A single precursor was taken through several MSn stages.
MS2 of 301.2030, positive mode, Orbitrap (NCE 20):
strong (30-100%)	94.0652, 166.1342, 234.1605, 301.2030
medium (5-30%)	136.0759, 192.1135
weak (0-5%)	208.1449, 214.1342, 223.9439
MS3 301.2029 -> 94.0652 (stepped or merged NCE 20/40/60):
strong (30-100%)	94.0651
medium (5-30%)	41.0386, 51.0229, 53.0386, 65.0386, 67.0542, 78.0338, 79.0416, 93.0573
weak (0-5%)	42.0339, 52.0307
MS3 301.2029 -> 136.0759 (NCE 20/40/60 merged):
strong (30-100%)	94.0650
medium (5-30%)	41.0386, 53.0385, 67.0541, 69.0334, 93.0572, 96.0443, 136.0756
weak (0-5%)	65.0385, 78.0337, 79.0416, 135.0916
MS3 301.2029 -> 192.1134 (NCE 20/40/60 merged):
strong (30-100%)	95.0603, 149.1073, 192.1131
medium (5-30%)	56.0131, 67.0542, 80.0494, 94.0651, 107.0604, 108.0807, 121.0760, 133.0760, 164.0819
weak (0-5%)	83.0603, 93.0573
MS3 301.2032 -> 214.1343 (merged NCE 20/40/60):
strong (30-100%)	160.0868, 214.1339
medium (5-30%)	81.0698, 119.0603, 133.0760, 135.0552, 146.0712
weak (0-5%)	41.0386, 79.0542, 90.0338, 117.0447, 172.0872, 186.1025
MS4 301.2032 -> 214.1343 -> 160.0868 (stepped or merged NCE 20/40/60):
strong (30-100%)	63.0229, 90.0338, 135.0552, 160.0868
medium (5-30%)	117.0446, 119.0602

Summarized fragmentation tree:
C17H25N4O+ -(C11H17N3O)-> C6H8N+
C17H25N4O+ -(C9H15N3)-> C8H10NO+
C17H25N4O+ -(C7H11N)-> C10H14N3O+
C17H25N4O+ -(C4H9NO)-> C13H16N3+ -(C4H6)-> C9H10N3+
1. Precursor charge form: [M+H]+
2. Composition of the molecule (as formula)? C17H24N4O
3. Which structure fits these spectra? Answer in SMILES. CC(CC(=O)N1CCC(c2ccnn2C)CC1)n1cccc1
